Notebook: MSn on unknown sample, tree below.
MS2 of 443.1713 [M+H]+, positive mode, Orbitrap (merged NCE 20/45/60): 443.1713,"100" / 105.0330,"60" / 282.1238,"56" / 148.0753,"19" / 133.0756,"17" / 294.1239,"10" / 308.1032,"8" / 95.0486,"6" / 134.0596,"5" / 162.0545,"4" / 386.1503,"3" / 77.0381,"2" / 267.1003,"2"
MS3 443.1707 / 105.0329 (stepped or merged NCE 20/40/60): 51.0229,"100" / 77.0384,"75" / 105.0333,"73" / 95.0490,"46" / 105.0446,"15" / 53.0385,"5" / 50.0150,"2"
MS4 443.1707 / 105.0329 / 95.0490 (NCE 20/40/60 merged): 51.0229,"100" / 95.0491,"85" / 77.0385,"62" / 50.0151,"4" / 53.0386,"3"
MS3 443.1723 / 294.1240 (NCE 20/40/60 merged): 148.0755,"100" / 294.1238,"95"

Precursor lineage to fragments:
C25H23N4O4+, minus C18H18N4O3 gives C7H5O+
C25H23N4O4+, minus C8H7NO2 gives C17H16N3O2+
- Write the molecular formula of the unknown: C25H22N4O4
- Enter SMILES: COc1ccc(-n2c(C)nc3ccc(NC(=O)CNC(=O)c4ccccc4)cc3c2=O)cc1
